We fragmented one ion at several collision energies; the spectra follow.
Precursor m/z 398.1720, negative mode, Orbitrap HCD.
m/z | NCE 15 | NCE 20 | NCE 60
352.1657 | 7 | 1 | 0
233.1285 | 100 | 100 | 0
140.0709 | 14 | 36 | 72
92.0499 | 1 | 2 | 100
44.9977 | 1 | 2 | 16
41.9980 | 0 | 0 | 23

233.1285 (C13H17N2O2-) dominates at low energy and 92.0499 (C6H6N-) at high energy.
Identify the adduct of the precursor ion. [M+HCOO]-. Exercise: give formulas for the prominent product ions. 233.1285 C13H17N2O2-; 92.0499 C6H6N-; 44.9977 CHO2-; 41.9980 CNO-. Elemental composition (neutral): C20H23N3O3. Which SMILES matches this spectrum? O=C(Nc1ccccc1)NC1CCCC(OC(=O)Nc2ccccc2)C1.
